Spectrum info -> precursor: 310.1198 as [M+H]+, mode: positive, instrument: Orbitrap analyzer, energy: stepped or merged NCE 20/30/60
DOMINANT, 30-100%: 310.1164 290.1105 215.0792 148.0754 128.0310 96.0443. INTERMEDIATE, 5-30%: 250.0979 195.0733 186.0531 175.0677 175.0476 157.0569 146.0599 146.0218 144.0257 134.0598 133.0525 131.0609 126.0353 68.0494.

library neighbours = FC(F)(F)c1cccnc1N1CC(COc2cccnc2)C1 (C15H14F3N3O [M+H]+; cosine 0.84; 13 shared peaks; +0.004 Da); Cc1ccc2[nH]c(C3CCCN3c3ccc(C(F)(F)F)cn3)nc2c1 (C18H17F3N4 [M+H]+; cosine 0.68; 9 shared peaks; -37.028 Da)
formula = C16H20ClNO3
smiles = COc1cc(NC(=O)C2CC3CCC2C3)c(OC)cc1Cl
